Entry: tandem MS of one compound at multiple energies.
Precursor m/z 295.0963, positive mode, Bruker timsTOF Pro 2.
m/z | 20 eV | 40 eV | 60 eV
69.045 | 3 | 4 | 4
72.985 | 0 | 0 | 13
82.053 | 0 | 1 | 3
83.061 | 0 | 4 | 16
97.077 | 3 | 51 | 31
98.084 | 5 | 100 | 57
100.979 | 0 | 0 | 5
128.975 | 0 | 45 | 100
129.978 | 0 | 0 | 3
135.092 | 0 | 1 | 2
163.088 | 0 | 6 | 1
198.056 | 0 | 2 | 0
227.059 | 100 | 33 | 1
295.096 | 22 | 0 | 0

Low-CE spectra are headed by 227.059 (C10H12ClN2O2+); high-CE spectra are headed by 128.975 (C5H2ClO2+).
{"adduct": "[M+H]+", "fragments": "227.059 C10H12ClN2O2+, 128.975 C5H2ClO2+, 98.084 C5H10N2+, 97.077 C5H9N2+, 83.061 C4H7N2+, 72.985 C3H2Cl+", "formula": "C13H15ClN4O2", "smiles": "C1(c2ncc[nH]2)CN(C(=O)c2ccc(Cl)o2)CCN1C"}
